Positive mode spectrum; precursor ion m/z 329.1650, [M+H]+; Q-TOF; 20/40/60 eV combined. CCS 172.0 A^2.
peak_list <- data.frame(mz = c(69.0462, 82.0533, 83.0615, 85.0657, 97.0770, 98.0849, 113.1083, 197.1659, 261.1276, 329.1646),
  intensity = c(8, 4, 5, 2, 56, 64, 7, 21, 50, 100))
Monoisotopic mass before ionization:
328.1569
For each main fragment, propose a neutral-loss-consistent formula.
261.1276 C11H21N2O3S+; 98.0849 C5H10N2+; 97.0770 C5H9N2+; 83.0615 C4H7N2+; 82.0533 C4H6N2+; 69.0462 C3H5N2+
Can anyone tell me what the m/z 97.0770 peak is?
C5H9N2+
Elemental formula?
C14H24N4O3S
Translate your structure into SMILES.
CN1CCN(S(=O)(=O)CC2CCCCO2)CC1c1ncc[nH]1
